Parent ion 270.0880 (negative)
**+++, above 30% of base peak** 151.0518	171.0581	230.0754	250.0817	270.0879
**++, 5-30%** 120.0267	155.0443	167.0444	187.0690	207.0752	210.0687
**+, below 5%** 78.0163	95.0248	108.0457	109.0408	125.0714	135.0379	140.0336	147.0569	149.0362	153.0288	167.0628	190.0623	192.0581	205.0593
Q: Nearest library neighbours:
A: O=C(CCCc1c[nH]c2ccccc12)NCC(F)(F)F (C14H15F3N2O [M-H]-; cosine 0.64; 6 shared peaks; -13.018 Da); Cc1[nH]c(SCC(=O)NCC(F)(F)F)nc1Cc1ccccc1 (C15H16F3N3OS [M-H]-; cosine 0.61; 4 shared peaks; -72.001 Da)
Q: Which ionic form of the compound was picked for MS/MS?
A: [M-H]-
Q: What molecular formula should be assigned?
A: C9H13F4N3O2
Q: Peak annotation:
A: 250.0817 C9H11F3N3O2-, 171.0581 C7H8FN2O2-, 151.0518 C7H7N2O2-
Q: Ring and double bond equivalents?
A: 3
Q: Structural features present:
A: amide; tertiary amine; pyrrolidine; trifluoromethyl
Q: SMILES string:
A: NC(=O)C1CC(F)CN1CC(=O)NCC(F)(F)F
Q: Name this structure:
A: (2S,4R)-4-fluoro-1-{[(2,2,2-trifluoroethyl)carbamoyl]methyl}pyrrolidine-2-carboxamide
Q: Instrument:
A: Bruker timsTOF Pro 2
Q: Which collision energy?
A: 20 eV
